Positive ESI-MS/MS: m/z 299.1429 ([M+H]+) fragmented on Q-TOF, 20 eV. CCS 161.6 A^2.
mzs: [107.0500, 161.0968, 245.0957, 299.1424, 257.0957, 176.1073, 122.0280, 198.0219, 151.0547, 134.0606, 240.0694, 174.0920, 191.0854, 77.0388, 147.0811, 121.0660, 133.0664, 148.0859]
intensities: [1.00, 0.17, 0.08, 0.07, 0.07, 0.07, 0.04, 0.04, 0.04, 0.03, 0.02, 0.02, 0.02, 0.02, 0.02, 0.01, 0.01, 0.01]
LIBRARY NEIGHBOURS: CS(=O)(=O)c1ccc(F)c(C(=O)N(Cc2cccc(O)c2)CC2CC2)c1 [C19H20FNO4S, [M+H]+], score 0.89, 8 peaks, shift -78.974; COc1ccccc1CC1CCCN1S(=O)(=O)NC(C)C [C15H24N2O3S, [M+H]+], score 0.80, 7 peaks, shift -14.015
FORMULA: C14H22N2O3S
FRAGMENTS: 257.0957 C11H17N2O3S+; 245.0957 C10H17N2O3S+; 176.1073 C11H14NO+; 161.0968 C11H13O+; 107.0500 C7H7O+
SMILES: CCN(C)S(=O)(=O)N(Cc1cccc(O)c1)CC1CC1
NAME: 3-{[(cyclopropylmethyl)[ethyl(methyl)sulfamoyl]amino]methyl}phenol
